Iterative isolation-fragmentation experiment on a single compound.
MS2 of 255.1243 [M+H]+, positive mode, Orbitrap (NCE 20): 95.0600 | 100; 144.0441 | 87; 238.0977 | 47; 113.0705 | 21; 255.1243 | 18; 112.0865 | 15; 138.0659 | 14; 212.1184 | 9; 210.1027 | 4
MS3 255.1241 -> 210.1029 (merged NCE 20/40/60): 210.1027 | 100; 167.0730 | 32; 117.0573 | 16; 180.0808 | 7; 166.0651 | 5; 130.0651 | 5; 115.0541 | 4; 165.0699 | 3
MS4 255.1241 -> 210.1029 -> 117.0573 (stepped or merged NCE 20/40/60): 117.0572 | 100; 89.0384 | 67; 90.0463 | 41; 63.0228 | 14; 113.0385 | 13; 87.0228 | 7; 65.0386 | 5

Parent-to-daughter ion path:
C14H15N4O+ -(CH3NO)-> C13H12N3+ -(C5H5N2)-> C8H7N+
formula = C14H14N4O
smiles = Cc1cc(CNC(=O)c2cc3ccccc3[nH]2)n[nH]1
